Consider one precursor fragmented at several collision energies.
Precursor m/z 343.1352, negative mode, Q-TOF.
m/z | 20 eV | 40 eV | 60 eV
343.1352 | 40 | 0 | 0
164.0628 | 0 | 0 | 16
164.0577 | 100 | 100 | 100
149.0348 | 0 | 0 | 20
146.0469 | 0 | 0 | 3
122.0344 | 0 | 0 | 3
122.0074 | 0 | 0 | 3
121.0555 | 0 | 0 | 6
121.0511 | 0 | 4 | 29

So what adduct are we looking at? [M-H]-. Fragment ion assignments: 164.0577 C6H6N5O-; 149.0348 C5H3N5O-; 121.0511 C5H5N4-. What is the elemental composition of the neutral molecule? C16H20N6OS. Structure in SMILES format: Cn1ncc2c(=O)[nH]c(NCC(c3cccs3)N3CCCC3)nc21.
